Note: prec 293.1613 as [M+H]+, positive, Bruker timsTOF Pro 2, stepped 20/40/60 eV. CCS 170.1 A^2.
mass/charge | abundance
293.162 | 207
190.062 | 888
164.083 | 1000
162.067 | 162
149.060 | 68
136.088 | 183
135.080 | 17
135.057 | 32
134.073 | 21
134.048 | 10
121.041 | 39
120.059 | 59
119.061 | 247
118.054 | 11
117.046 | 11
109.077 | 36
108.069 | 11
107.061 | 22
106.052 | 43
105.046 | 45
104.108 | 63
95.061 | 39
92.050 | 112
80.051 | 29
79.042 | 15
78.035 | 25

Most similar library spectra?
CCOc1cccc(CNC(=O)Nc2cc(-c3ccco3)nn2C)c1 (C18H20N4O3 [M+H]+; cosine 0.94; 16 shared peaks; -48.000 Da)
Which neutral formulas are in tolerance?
C14H20N4O3 (+1.7 ppm), C12H25N2O4P (-4.0 ppm), C9H20F4N4O2 (+6.1 ppm), C14H23ClF2N2 (+7.7 ppm), C11H24N4O3S (-9.9 ppm); 14 CHNOPSFCl formulas within 10 ppm
What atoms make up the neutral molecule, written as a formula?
C14H20N4O3
Give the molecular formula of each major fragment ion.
190.062 C9H8N3O2+, 164.083 C8H10N3O+, 162.067 C8H8N3O+, 136.088 C7H10N3+, 119.061 C7H7N2+
Suggested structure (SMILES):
CCC(COC)NC(=O)Nc1cc(-c2ccco2)nn1C
